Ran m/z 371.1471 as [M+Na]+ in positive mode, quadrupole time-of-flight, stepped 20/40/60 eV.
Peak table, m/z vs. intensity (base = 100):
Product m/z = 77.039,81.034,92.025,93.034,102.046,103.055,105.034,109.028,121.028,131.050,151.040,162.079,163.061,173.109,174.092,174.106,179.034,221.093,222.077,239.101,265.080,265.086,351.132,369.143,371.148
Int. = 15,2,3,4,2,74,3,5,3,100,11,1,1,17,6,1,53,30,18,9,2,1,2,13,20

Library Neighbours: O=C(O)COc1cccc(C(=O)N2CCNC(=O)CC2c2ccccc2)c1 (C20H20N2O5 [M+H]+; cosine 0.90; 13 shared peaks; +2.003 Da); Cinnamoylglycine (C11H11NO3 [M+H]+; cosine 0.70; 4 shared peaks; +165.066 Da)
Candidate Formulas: C14H27F3O4S (-1.0 ppm), C20H20N4O2 (-2.1 ppm), C13H25F4N2O2P (-3.2 ppm), C13H25N4O5P (+4.7 ppm); 61 CHNOPSFCl formulas within 10 ppm
Formula: C20H20N4O2
Diagnostic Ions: 105.034 = benzoyl; 77.039 = phenyl
Rdbe: 13
Smiles: CNC(=O)c1cccc(CCNC(=O)c2c[nH]nc2-c2ccccc2)c1
